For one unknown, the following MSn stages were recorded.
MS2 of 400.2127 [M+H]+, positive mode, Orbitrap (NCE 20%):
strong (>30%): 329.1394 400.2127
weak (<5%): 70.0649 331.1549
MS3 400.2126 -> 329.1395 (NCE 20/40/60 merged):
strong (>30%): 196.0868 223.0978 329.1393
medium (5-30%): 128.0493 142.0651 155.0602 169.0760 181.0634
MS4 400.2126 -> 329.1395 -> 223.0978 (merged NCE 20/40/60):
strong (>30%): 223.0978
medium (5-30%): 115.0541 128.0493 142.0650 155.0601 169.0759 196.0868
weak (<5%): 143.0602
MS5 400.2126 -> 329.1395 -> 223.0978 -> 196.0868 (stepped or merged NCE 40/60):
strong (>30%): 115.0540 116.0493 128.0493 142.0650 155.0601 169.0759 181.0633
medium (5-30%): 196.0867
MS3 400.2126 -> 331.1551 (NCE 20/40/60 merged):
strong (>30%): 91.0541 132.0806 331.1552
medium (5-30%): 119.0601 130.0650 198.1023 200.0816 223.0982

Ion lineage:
C24H26N5O+ -(C4H9N)-> C20H17N4O+ -(C7H6O)-> C13H11N4+ -(CHN)-> C12H10N3+
C24H26N5O+ -(C4H7N)-> C20H19N4O+
Predicted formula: C24H25N5O. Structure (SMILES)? Cc1ccc(-n2ncc3c(=O)n(-c4ccc(CN5CCCC5)cc4)c(C)nc32)cc1. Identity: 6-methyl-1-(4-methylphenyl)-5-[4-(1-pyrrolidinylmethyl)phenyl]-1,5-dihydro-4H-pyrazolo[3,4-d]pyrimidin-4-one.
